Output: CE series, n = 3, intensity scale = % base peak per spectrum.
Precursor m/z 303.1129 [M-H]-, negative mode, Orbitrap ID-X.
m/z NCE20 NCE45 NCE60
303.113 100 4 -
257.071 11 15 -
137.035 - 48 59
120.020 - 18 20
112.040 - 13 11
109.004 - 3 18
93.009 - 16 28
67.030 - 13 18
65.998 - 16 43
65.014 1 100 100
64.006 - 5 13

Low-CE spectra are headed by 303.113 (C11H19N4O4S-); high-CE spectra are headed by 65.014 (C3HN2-).
fragments: 257.071 C9H13N4O3S-; 137.035 C6H5N2O2-; 109.004 C4HN2O2-; 93.009 C4HN2O-; 67.030 C3H3N2-; 65.014 C3HN2-; 64.006 C3N2-
formula: C11H20N4O4S
smiles: CCOC(=O)c1cn[nH]c1S(=O)(=O)NCCN(C)CC
